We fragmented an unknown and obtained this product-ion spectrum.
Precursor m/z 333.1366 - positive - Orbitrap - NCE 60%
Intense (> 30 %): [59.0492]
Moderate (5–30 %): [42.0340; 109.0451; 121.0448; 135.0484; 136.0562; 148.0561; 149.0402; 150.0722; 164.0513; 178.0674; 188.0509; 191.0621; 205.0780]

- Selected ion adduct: [M+H]+
- State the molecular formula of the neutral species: C16H17FN4O3
- Translate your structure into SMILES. COC(C)c1noc(COc2ccc(F)cc2-c2ccnn2C)n1
